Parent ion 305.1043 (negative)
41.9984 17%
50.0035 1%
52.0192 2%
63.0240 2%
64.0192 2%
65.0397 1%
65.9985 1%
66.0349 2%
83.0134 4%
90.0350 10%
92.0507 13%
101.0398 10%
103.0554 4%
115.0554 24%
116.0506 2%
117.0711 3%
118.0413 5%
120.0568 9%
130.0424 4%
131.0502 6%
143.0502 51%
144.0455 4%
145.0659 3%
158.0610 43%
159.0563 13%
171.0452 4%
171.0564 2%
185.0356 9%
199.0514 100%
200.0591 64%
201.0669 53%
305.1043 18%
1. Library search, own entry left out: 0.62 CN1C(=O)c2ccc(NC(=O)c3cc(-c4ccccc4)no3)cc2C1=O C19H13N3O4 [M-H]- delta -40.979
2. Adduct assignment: [M-H]-
3. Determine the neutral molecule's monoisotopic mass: 306.1117
4. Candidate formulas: C17H14N4O2 (-0.3 ppm), C9H16ClFN8O (-1.3 ppm), C10H11FN10O (+4.7 ppm); 25 CHNOPSFCl formulas within 5 ppm
5. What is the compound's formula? C17H14N4O2
6. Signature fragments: 41.9984 = cyanate
7. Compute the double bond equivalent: 13
8. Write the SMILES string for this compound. Cc1onc(-c2ccccc2)c1C(=O)NN=Cc1ccncc1
9. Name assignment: 5-methyl-3-phenyl-N'-(4-pyridinylmethylene)-4-isoxazolecarbohydrazide
10. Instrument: Orbitrap ID-X, MSn scans merged into one pseudo-MS2
11. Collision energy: NCE 20/30/40/60 merged
